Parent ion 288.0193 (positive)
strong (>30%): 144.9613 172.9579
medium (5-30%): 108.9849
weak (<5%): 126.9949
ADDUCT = [M+H]+
FORMULA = C12H11Cl2NO3
NAME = 2-[N-cyclopropyl-1-(2,5-dichlorophenyl)formamido]acetic acid
SMILES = N(CC(=O)O)(C(=O)c1cc(Cl)ccc1Cl)C1CC1
INSTRUMENT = Bruker timsTOF Pro 2
COLLISION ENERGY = 40 eV
CCS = 157.2
